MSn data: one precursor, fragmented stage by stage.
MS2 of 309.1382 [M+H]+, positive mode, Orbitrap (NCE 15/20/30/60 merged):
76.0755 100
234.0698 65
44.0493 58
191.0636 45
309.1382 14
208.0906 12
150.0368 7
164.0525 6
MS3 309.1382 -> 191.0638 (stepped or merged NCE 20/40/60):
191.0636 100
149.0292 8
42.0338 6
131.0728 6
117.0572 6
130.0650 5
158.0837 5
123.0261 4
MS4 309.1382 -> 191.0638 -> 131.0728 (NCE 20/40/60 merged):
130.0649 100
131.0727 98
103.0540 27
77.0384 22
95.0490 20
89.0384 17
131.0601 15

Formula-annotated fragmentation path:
C14H21N4O2S+ -(C4H10N2O2)-> C10H11N2S+
{"formula": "C14H20N4O2S", "smiles": "COCCNC(=O)NCCc1ccc(-c2cnn(C)c2)s1"}
